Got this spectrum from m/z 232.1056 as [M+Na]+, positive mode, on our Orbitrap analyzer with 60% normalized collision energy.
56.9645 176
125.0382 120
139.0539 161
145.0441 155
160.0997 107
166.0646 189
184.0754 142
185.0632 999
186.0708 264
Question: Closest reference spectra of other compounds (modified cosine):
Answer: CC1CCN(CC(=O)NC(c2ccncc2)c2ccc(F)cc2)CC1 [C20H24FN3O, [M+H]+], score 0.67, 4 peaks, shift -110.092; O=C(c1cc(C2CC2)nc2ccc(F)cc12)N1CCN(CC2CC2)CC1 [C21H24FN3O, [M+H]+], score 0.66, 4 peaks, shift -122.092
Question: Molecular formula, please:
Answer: C10H15N3O2
